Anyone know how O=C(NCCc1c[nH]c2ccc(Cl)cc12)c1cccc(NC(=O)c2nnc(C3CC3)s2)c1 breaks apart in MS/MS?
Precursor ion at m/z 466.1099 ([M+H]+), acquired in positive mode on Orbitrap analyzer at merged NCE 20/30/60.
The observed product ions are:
146.023:100[C8H4NO2+] 272.049:83[C13H10N3O2S+] 178.042:43[C10H9ClN+] 143.073:16[C10H9N+] 466.109:12[C23H21ClN5O2S+] 136.039:4 90.034:3[C6H4N+] 289.075:3[C13H13N4O2S+] 449.082:3[C23H18ClN4O2S+] 323.058:3[C18H12ClN2O2+] 340.084:2[C18H15ClN3O2+]
